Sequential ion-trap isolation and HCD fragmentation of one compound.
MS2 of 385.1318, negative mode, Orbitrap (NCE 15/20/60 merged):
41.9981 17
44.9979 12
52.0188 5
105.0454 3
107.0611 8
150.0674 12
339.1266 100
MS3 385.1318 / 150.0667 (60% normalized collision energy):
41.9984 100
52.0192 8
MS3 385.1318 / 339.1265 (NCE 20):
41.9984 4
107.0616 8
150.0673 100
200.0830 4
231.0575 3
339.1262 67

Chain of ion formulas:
C19H18FN4O4-, minus C12H10FNO3 gives C7H8N3O-
C19H18FN4O4-, minus CH2O2 gives C18H16FN4O2-
The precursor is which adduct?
[M+HCOO]-
So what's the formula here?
C18H17FN4O2
Tentative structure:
O=C(NCCc1coc(-c2ccc(F)cc2)n1)c1n[nH]c2c1CCC2
